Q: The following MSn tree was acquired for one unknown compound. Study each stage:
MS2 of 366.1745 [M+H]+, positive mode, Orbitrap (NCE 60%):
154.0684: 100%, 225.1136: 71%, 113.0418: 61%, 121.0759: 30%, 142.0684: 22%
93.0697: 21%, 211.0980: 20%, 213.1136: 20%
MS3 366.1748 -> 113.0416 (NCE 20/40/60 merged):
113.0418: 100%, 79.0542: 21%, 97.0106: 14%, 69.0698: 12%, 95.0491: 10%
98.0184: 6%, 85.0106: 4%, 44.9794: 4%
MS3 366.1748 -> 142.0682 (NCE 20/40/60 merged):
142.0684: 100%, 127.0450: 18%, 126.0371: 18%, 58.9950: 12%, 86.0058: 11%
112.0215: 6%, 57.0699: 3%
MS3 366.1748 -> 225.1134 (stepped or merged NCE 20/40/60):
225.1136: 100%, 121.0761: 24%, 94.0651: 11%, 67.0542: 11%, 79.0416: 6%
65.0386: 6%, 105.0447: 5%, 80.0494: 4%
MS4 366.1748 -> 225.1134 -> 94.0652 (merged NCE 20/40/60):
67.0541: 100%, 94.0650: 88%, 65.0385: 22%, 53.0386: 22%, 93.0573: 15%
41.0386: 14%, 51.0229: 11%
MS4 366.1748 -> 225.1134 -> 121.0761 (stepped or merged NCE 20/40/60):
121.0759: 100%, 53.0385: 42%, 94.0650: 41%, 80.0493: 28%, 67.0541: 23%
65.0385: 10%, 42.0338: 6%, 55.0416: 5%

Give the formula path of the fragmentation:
C20H24N5S+ -(C13H12N4)-> C7H12NS+
C20H24N5S+ -(C7H11NS)-> C13H13N4+ -(C6H4N2)-> C7H9N2+
formula: C20H23N5S
smiles: CC(C)(C)c1csc(CNc2nc(-c3cccnc3)nc3c2CCC3)n1
